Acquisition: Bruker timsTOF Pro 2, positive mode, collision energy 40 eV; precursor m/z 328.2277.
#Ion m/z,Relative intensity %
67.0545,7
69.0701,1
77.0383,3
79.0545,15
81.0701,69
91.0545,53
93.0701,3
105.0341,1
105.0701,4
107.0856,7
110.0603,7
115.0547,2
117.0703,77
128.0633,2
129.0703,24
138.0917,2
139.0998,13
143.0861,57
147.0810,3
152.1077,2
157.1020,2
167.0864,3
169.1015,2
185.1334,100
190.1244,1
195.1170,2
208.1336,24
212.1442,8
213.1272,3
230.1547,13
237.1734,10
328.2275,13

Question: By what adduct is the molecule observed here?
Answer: [M+H]+
Question: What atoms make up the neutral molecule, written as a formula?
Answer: C21H29NO2
Question: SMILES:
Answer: O=C(NC1CCC(O)CC1)C1(Cc2ccccc2)CC2CCC1C2
